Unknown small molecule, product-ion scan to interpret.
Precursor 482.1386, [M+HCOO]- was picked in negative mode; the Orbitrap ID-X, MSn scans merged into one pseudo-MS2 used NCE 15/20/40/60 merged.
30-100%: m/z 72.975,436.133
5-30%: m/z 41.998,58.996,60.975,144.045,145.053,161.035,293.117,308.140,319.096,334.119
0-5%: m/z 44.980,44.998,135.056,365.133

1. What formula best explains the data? C23H23N3O4S
2. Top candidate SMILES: COc1ccc2[nH]cc(CCNC(=O)c3ccc(NC(=O)C4=CSCCO4)cc3)c2c1
3. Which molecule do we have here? N-(4-{[2-(5-METHOXY-1H-INDOL-3-YL)ETHYL]CARBAMOYL}PHENYL)-5,6-DIHYDRO-1,4-OXATHIINE-2-CARBOXAMIDE
